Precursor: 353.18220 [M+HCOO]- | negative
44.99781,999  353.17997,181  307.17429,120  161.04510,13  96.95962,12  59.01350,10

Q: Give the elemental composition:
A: C14H28O7
Q: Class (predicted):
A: Lipids and lipid-like molecules > Fatty Acyls > Fatty acyl glycosides
Q: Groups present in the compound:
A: alcohol, glycoside
Q: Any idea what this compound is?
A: (2R,3S,4S,5R,6R)-2-(hydroxymethyl)-6-(3-hydroxy-6-methylheptoxy)oxane-3,4,5-triol
Q: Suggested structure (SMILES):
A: CC(C)CCC(O)CCOC1OC(CO)C(O)C(O)C1O
Q: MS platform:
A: Orbitrap ID-X
Q: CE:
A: merged NCE 15/20/60
